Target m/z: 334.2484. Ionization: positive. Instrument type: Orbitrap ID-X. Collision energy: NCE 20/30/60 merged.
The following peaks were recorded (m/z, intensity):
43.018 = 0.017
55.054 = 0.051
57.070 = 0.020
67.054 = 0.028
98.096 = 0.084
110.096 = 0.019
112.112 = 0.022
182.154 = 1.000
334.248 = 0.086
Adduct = [M+H]+
Formula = C19H31N3O2
Smiles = C1CC(COc2ccc(C(C)(C)C)nn2)CCN1CC1CCOC1
